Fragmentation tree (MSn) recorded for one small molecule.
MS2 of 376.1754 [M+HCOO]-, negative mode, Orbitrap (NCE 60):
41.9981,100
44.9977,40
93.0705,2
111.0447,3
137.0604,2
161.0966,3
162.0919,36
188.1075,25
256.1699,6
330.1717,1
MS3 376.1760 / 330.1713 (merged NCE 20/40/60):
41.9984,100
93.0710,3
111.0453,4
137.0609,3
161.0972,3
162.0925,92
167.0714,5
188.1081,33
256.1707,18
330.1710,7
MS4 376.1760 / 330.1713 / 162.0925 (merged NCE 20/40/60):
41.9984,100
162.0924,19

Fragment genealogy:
C20H26NO6-, minus CH2O2 gives C19H24NO4-, minus C9H12O3 gives C10H12NO-
Q: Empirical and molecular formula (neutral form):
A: C19H25NO4
Q: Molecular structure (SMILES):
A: c1ccc(C(C)C)c(C(=O)NC2CCOC3(C2)CC(C(=O)O)C3)c1
